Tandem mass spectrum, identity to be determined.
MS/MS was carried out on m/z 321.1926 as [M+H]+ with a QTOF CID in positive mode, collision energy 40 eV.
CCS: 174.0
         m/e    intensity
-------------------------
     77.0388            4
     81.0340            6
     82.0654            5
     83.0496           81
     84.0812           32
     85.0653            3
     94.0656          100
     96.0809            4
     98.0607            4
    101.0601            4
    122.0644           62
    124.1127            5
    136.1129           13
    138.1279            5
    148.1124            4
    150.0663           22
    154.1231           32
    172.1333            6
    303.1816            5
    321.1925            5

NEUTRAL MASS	320.1848
FORMULA	C16H24N4O3
GROUPS	amide; morpholine
SMILES	C1COCC12CN(C(=O)C1CCCc3[nH]nnc31)CC(C)(C)O2
